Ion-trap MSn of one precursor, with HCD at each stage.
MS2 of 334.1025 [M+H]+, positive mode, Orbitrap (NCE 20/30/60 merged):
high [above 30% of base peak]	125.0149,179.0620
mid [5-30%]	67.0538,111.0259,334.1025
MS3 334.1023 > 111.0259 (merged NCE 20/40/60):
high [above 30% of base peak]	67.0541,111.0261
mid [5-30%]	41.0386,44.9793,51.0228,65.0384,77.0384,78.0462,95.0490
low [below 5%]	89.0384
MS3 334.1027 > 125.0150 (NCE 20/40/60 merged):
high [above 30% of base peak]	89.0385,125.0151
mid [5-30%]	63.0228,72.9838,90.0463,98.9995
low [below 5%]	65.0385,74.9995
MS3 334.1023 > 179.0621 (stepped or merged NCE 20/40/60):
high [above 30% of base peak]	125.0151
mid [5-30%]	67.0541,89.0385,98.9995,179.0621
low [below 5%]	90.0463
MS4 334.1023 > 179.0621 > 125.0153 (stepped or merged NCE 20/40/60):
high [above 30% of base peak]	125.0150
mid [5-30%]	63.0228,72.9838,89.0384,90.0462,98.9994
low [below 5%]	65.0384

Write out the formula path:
C18H21ClNOS+ -(C12H14ClNO)-> C6H7S+
C18H21ClNOS+ -(C11H15NOS)-> C7H6Cl+
C18H21ClNOS+ -(C7H9NOS)-> C11H12Cl+ -(C4H6)-> C7H6Cl+
Q: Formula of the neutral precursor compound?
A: C18H20ClNOS
Q: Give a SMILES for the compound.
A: N(CCc1ccsc1)C(=O)C1(c2ccc(Cl)cc2)CCCC1
